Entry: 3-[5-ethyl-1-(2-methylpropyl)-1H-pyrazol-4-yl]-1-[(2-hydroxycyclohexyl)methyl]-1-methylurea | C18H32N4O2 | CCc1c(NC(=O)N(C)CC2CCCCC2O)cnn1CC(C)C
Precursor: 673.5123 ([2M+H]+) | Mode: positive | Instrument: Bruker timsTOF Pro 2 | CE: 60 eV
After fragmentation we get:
strong (>30%): 144.139 194.130
medium (5-30%): 126.129 138.067 319.249
weak (<5%): 225.172 337.259
Ion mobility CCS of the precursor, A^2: 274.0
